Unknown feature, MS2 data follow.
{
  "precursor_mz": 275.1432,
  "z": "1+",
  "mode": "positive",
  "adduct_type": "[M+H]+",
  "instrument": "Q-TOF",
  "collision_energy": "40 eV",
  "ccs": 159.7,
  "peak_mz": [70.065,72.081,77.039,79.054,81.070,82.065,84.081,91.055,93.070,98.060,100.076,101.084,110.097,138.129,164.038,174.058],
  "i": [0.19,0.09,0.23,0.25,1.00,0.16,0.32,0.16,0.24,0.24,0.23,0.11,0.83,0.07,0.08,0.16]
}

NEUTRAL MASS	274.1351
DIAGNOSTIC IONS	70.065 = pyrrolinium (proline/pyrrolidine immonium)
FORMULA	C12H22N2O3S
RDBE	3
SMILES	CC1CN(S(=O)(=O)N2CC3CCCC3C2)CCO1
